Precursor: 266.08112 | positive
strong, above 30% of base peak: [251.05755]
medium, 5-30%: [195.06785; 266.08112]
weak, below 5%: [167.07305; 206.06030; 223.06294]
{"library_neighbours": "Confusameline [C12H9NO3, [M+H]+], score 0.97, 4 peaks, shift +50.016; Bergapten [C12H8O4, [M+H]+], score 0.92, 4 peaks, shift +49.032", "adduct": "[M+H]+", "formula": "C16H11NO3", "fragments": "251.05755 C15H9NO3+, 223.06294 C14H9NO2+, 195.06785 C13H9NO+", "np_class": "Alkaloids / Tyrosine alkaloids / Aporphine alkaloids", "groups": "lactam; phenol; methoxy; benzene ring", "smiles": "c1c2c3c(cc(OC)c(O)c3c3ccccc13)C(=O)N2", "name": "Piperolactam A", "reported_from": "Piper longum, Houttuynia cordata, Piper sanctum, among others", "instrument": "Orbitrap ID-X", "collision_energy": "NCE 45%"}
